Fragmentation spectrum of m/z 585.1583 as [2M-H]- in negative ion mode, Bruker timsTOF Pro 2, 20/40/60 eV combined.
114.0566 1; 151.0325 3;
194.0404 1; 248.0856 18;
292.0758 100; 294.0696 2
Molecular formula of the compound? C15H16ClNO3
Fragment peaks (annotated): 248.0856 C14H15ClNO-
Structural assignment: c1c(Cl)cccc1C1CC1C(=O)N1CCC(C(=O)O)C1
